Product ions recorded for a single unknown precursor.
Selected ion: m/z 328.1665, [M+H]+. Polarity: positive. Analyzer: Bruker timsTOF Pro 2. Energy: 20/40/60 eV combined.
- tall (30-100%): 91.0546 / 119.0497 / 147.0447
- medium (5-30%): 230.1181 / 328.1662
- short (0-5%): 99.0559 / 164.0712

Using [M+H]+, the arithmetic 328.1665 - 1.0073 gives 327.1592 Da for M.
With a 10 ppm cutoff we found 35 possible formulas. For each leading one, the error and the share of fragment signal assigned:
C11H21N9OS +0.8 ppm, 100%
C18H21N3O3 +2.8 ppm, 100%
C13H22ClN7O +5.5 ppm, 100%
C12H22N7O2P +6.0 ppm, 100%
C11H18FN9O2 +7.6 ppm, 100%
Rather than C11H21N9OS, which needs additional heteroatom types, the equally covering C18H21N3O3 is selected (+2.8 ppm, RDBE 10).
Can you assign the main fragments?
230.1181 C14H16NO2+, loss of C4H6N2O
147.0447 C9H7O2+, loss of C9H15N3O
119.0497 C8H7O+, loss of C10H15N3O2
99.0559 C4H7N2O+, loss of C14H15NO2
91.0546 C7H7+, loss of C11H15N3O3; benzyl/tropylium
Likely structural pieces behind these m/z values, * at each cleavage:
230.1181 *C1CCCC1NC(=O)c1ccc2c(c1)COC2
147.0447 *C(=O)c1ccc2c(c1)COC2
119.0497 *c1ccc2c(c1)COC2
99.0559 *Oc1cnn(C)c1
Formula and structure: C18H21N3O3; C1OCc2cc(C(=O)NC3CCCC3Oc3cnn(C)c3)ccc21
